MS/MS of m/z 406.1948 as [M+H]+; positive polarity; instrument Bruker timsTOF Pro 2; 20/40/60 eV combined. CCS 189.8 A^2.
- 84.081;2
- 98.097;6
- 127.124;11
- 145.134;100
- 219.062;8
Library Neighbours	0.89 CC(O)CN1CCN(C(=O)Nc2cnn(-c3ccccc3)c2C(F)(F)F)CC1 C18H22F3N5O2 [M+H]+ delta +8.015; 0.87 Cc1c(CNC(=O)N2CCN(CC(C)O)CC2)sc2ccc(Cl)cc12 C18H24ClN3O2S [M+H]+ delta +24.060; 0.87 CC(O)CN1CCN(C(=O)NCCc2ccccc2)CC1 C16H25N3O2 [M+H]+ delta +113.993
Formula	C21H25F2N3O3
Fragments	219.062 C13H9F2O+; 145.134 C7H17N2O+; 127.124 C7H15N2+; 98.097 C6H12N+
Rdbe	10
Smiles	CC(O)CN1CCN(C(=O)NCc2ccc(Oc3ccccc3F)c(F)c2)CC1
